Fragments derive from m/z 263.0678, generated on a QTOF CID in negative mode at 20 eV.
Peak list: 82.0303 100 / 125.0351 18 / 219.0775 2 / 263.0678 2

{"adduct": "[M-H]-", "formula": "C12H12N2O5", "smiles": "Cc1cc(C(=O)NCc2cc(C)c(C(=O)O)o2)no1"}
